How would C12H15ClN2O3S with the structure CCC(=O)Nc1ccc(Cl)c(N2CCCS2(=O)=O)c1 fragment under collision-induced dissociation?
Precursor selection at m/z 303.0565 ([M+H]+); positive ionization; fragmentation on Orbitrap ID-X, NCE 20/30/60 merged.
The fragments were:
211.0631, Intensität 100 (C10H12ClN2O+);
155.0367, Intensität 93 (C7H8ClN2+);
303.0563, Intensität 81 (C12H16ClN2O3S+);
247.0300, Intensität 23 (C9H12ClN2O2S+);
145.0757, Intensität 13 (C9H9N2+);
57.0332, Intensität 10 (C3H5O+);
165.0064, Intensität 9;
62.0182, Intensität 8 (C2H6S+);
127.0179, Intensität 8 (C9H3O+);
225.0095, Intensität 8;
119.0600, Intensität 7 (C7H7N2+);
120.0677, Intensität 7 (C7H8N2+);
137.0114, Intensität 5;
223.9433, Intensität 5;
237.0788, Intensität 4 (C12H14ClN2O+)
